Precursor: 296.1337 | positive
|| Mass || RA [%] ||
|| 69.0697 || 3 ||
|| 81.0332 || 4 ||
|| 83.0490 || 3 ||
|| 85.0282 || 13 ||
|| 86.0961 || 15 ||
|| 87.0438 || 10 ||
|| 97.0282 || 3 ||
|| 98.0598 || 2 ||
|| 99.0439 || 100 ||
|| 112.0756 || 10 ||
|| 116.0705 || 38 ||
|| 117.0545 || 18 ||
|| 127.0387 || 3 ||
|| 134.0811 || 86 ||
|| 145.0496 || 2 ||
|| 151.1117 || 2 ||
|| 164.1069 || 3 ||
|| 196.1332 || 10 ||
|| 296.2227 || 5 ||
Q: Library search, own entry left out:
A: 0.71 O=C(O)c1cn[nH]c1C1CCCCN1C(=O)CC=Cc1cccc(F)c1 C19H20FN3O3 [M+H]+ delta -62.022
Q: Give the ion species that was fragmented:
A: [M+NH4]+
Q: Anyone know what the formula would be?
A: C11H18O8
Q: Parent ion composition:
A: C11H22NO8+
Q: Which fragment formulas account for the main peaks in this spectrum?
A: 117.0545 C5H9O3+; 99.0439 C5H7O2+; 97.0282 C5H5O2+; 87.0438 C4H7O2+; 85.0282 C4H5O2+; 81.0332 C5H5O+
Q: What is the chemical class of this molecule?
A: Lipids and lipid-like molecules / Saccharolipids
Q: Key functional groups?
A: carboxylic acid, alcohol, glycoside
Q: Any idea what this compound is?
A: Securiterpenoside
Q: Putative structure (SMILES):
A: C=C(CCOC1OC(CO)C(O)C(O)C1O)C(=O)O
Q: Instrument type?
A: Orbitrap ID-X
Q: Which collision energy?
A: NCE 30
